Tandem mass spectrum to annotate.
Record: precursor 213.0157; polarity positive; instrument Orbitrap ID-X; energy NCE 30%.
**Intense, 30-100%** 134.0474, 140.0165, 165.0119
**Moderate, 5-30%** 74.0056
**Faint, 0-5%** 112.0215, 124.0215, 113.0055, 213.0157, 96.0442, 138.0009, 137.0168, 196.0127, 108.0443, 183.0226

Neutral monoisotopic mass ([M+H]+): 213.0157 - 1.0073 = 212.0084 Da
5 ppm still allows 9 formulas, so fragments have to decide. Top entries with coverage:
C5H9FN2O2S2 -2.5 ppm, 9%
C8H8N2OS2 +2.9 ppm, 100%
C6H13O2PS2 -4.9 ppm, 1%
C5H9FN2O2S2 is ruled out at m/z 140.0165, a fragment that C8H8N2OS2 explains as C6H6NOS+.
The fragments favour C8H8N2OS2 (+2.9 ppm; RDBE 6).
Explained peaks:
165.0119 C7H5N2OS+, loss of methanethiol (CH4S)
140.0165 C6H6NOS+, loss of C2H3NS
124.0215 C6H6NS+, loss of C2H3NOS
112.0215 C5H6NS+, loss of C3H3NOS
74.0056 C2H4NS+, loss of C6H5NOS
Best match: CSC1=N[S+]([O-])c2ccccc2N1 [C8H8N2OS2]
